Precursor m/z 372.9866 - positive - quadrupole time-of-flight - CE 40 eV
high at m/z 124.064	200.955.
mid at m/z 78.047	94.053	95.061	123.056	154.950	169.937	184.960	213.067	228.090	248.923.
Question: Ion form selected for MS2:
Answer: [M+H]+
Question: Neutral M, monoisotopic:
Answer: 371.9779
Question: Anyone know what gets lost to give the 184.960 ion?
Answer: C6H8N2O3S
Question: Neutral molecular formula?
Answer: C13H13BrN2O4S
Question: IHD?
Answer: 8
Question: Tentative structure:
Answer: COc1ccnc(NS(=O)(=O)c2ccc(OC)cc2Br)c1
